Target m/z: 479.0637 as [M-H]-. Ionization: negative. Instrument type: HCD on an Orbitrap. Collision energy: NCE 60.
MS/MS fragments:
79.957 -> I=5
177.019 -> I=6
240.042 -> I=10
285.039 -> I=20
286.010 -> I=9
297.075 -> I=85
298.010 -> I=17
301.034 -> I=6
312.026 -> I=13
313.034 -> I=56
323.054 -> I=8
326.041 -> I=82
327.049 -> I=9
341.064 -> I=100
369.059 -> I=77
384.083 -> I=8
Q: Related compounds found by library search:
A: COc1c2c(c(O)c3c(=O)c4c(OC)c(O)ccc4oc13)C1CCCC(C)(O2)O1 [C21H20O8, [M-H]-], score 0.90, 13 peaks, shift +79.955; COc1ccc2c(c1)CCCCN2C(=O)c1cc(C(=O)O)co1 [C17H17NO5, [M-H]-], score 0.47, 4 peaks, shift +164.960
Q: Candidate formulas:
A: C15H22Cl2F3N4O4P (+0.4 ppm), C16H14FN8O7P (+0.6 ppm), C21H20O11S (-3.4 ppm); 256 CHNOPSFCl formulas within 5 ppm
Q: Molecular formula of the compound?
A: C21H20O11S
Q: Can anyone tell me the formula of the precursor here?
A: C21H19O11S-
Q: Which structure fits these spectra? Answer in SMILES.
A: COc1c2c(c(O)c3c(=O)c4c(OC)c(OS(=O)(=O)O)ccc4oc13)C1CCCC(C)(O2)O1
